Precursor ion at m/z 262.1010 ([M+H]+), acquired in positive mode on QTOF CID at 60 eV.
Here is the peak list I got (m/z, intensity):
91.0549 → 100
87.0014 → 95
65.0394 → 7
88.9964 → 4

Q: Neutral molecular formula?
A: C13H15N3OS
Q: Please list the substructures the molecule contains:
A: amide; benzene ring
Q: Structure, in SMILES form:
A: CCCC(NC(=O)c1cnns1)c1ccccc1
